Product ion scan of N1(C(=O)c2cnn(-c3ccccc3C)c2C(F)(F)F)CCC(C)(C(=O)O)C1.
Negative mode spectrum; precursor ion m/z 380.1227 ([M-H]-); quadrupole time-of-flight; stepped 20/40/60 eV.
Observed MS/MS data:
92.9960 0.03
106.0662 0.08
128.0721 0.02
155.0615 0.13
158.0412 0.18
198.0536 0.05
225.0649 1.00
336.1327 0.12
380.1226 0.97
